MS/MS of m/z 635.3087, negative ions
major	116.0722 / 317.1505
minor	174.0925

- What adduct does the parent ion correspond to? [2M-H]-
- Formula: C17H22N2O4
- Write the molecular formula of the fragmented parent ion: C34H43N4O8-
- Determine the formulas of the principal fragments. 317.1505 C17H21N2O4-; 116.0722 C5H10NO2-
- Which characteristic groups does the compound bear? carboxylic acid; amide; lactam; benzene ring
- Annotated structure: C(=O)(O)CCN(CC)C(=O)Cc1ccc(N2CCCC2=O)cc1
- Proper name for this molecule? 3-{N-ethyl-2-[4-(2-oxopyrrolidin-1-yl)phenyl]acetamido}propanoic acid
- Instrument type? Bruker timsTOF Pro 2
- Which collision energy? 20/40/60 eV combined
- Collision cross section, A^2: 240.6
